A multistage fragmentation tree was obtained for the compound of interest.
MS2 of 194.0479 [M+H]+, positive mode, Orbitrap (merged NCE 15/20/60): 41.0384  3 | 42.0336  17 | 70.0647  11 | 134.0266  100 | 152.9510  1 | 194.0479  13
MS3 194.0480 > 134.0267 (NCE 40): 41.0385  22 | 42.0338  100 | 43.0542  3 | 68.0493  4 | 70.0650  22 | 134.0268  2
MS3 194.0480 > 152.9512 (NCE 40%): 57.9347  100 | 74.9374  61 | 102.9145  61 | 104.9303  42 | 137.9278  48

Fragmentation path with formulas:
C6H12NO4S+ -(C2H4O2)-> C4H8NO2S+
{"formula": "C6H11NO4S", "smiles": "O=S1(=O)CCCN1CCC(=O)O", "name": "3-(1,1-dioxo-1,2-thiazolidin-2-yl)propanoic acid"}
